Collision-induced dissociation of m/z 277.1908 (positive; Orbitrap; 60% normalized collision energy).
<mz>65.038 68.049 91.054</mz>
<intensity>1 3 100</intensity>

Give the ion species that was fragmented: [M+H]+. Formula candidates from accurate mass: C16H24N2O2 (-0.9 ppm), C11H25ClN6 (+2.2 ppm), C9H24N8S (-3.4 ppm), C9H21FN8O (+4.7 ppm). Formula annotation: C16H24N2O2. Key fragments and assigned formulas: 91.054 C7H7+. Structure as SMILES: CC(C)(C)OC(=O)NC1CCN(Cc2ccccc2)C1.
